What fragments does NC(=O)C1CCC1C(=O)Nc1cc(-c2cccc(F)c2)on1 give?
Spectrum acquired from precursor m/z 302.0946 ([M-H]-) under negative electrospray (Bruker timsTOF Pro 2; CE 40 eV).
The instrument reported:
124.0399:41 134.0118:35 162.0361:64 162.0406:40 166.0630:35 176.0387:984 177.0468:999 231.0560:111
CCS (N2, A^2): 173.4
